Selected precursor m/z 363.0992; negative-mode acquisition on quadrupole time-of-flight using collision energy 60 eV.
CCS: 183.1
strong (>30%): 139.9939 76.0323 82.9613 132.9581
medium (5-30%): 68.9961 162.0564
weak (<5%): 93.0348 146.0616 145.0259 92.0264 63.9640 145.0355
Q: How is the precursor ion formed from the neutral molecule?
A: [M-H]-
Q: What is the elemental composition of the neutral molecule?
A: C15H19F3N2O3S
Q: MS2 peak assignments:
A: 139.9939 C6H4O2S-; 132.9581 CF3O2S-; 93.0348 C6H5O-; 76.0323 C6H4-; 68.9961 CF3-
Q: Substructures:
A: amide; sulfone; primary amine; benzene ring; piperidine; trifluoromethyl
Q: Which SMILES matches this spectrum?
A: CC(N)C1CCCCN1C(=O)c1ccc(S(=O)(=O)C(F)(F)F)cc1
